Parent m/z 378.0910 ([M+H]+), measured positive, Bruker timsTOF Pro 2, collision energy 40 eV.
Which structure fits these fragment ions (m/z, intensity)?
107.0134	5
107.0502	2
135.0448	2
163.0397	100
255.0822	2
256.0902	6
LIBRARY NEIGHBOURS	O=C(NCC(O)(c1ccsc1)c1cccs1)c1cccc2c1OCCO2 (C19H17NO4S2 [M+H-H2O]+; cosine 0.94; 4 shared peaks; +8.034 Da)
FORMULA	C19H17ClFNO4
PRECURSOR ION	C19H18ClFNO4+
SMILES	O=C(c1cccc2c1OCCO2)N1CCOC(c2ccc(F)cc2Cl)C1
